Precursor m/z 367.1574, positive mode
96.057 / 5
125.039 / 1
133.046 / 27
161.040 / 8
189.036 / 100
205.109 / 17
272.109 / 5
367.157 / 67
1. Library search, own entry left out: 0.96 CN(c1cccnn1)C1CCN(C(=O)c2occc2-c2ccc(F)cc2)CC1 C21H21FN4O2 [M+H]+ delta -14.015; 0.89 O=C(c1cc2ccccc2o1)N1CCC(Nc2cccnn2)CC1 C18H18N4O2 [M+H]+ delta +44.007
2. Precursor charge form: [M+H]+
3. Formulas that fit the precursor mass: C20H19FN4O2 (+2.5 ppm), C12H26F3N2O5P (-8.2 ppm), C16H30O5S2 (-9.1 ppm); 89 CHNOPSFCl formulas within 10 ppm
4. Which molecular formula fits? C20H19FN4O2
5. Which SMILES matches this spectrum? O=C(c1occc1-c1ccc(F)cc1)N1CCC(Nc2cccnn2)CC1
6. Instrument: Bruker timsTOF Pro 2
7. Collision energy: stepped 20/40/60 eV
8. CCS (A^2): 176.3
